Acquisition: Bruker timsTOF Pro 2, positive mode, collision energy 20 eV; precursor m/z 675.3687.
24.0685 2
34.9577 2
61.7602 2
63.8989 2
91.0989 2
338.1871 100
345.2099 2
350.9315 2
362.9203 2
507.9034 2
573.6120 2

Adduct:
[2M+H]+
Neutral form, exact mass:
337.1790
Based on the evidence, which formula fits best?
C20H23N3O2
